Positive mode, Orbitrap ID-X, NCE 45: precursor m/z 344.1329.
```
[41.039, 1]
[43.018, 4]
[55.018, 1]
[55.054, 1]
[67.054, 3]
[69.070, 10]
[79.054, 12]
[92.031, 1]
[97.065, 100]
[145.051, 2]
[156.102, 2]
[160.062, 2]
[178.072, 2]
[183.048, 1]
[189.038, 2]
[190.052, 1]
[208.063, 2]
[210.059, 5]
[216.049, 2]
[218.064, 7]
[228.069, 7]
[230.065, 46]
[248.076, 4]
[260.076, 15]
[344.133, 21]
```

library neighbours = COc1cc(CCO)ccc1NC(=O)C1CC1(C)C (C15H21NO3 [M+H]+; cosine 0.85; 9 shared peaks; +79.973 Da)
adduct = [M+H]+
formula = C14H16F3N5O2
fragments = 260.076 C9H9F3N5O+; 230.065 C8H7F3N5+; 97.065 C6H9O+
groups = morpholine; imidazole; pyrimidine; trifluoromethyl
smiles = FC(F)(F)c1nc(N2CCOC3(CCCOC3)C2)c2[nH]cnc2n1
